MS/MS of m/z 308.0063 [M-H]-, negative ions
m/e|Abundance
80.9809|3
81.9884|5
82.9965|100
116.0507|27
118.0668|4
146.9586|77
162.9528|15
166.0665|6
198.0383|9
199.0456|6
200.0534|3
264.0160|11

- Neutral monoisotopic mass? 309.0129
- What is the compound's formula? C13H11NO4S2
- Main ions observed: 264.0160 C12H10NO2S2-; 146.9586 C4H3O2S2-; 118.0668 C8H8N-; 116.0507 C8H6N-; 82.9965 C4H3S-; 81.9884 C4H2S-
- In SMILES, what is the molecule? O=C(O)c1cccc2c1N(S(=O)(=O)c1ccsc1)CC2
- Instrument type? Bruker timsTOF Pro 2
- Collision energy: 40 eV
- Collision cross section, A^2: 164.8
